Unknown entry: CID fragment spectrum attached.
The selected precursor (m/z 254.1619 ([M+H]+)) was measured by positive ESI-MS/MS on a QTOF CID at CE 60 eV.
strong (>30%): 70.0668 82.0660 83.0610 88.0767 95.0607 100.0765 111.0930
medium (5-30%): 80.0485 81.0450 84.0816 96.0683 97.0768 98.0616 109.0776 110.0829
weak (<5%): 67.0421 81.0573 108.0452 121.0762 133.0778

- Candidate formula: C11H19N5O2
- What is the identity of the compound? 2-{methyl[(1-methyl-1H-1,2,3-triazol-4-yl)methyl]amino}-1-(morpholin-4-yl)ethan-1-one
- Canonical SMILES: CN(CC(=O)N1CCOCC1)Cc1cn(C)nn1
